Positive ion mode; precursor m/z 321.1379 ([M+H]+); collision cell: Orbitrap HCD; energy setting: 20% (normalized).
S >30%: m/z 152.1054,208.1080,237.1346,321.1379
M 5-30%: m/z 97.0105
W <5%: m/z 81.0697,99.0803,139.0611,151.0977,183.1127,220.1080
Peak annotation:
237.1346 C11H17N4O2+; 220.1080 C11H14N3O2+; 208.1080 C10H14N3O2+; 152.1054 C7H12N4+; 97.0105 C5H5S+
Which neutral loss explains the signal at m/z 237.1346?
C4H4S
What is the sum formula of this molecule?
C15H20N4O2S
Groups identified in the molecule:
urea, thiophene, pyrazole
Connectivity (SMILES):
O=C(NCc1cccs1)Nc1cnn(CC2CCCCO2)c1
